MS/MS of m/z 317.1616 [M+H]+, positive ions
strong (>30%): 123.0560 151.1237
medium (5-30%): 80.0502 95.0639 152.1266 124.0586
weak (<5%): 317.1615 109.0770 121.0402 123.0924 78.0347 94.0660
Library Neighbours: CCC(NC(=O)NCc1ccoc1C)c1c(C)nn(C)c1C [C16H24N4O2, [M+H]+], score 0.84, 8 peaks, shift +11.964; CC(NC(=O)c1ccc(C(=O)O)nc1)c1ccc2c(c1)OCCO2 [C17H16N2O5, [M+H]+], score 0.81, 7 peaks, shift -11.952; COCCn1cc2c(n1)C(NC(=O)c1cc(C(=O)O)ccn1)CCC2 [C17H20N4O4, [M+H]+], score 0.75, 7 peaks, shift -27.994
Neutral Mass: 316.1535
Formula: C16H20N4O3
Fragments: 151.1237 C9H15N2+, 123.0924 C7H11N2+, 123.0560 C6H7N2O+, 121.0402 C6H5N2O+, 109.0770 C6H9N2+, 80.0502 C5H6N+, 78.0347 C5H4N+
Smiles: CCC(NC(=O)c1cc(C(=O)O)ccn1)c1c(C)nn(C)c1C
Instrument: Bruker timsTOF Pro 2
Collision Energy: 20/40/60 eV combined
Ccs: 183.2
